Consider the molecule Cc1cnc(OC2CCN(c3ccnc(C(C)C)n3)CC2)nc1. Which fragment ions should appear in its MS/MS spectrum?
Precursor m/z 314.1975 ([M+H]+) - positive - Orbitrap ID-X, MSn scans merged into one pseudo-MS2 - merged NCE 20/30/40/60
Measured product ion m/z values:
(204.1495;999) (C12H18N3+)
(150.1024;890) (C8H12N3+)
(79.0289;437) (C4H3N2+)
(314.1979;249) (C17H24N5O+)
(121.0759;220) (C7H9N2+)
(52.0181;108)
(176.1182;54) (C10H14N3+)
(43.0542;34) (C3H7+)
(111.0551;31) (C5H7N2O+)
(41.0386;21) (C3H5+)
